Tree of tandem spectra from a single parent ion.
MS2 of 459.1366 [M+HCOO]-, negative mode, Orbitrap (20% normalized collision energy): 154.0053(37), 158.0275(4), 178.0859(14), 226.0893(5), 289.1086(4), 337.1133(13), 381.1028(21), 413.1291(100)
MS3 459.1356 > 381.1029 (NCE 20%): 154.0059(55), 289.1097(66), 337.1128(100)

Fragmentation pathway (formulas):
C20H28ClN2O6S- -(C2H6O3)-> C18H22ClN2O3S-
Q: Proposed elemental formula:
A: C19H27ClN2O4S
Q: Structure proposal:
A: COC(=O)C(CCSC)NC(=O)C(CC(C)C)NC(=O)c1ccc(Cl)cc1
